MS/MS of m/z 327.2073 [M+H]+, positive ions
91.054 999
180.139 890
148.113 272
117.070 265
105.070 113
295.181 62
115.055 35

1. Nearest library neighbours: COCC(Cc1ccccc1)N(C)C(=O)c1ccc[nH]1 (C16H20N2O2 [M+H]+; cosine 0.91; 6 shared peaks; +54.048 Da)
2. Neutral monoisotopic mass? 326.1994
3. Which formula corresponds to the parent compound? C20H26N2O2
4. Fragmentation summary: 180.139 C11H18NO+; 148.113 C10H14N+; 117.070 C9H9+; 105.070 C8H9+; 91.054 C7H7+
5. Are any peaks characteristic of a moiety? 91.054 = benzyl/tropylium
6. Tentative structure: COCC(Cc1ccccc1)N(C)C(=O)NCc1cccc(C)c1
7. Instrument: Bruker timsTOF Pro 2
8. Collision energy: 20/40/60 eV combined
9. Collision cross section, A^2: 179.6
